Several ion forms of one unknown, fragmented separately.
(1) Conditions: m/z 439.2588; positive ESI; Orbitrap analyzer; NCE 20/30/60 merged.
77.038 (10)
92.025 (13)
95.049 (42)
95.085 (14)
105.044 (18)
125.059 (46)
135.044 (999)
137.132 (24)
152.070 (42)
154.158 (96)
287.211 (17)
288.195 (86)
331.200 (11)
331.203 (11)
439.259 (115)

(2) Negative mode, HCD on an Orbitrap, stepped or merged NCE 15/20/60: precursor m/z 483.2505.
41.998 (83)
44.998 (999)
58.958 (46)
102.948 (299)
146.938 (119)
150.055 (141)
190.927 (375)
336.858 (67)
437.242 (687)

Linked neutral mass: 438.2515 from 439.2588 as [M+H]+, 438.2523 from 483.2505 as [M+HCOO]-
1. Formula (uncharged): C26H34N2O4
2. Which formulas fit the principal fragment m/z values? from the [M+H]+ precursor, 288.195 C18H26NO2+; 154.158 C10H20N+; 152.070 C8H10NO2+; 135.044 C8H7O2+; 95.049 C6H7O+
3. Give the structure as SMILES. COc1ccc(C(=O)NCC2(C)CC(NC(=O)c3ccc(OC)cc3)CC(C)(C)C2)cc1
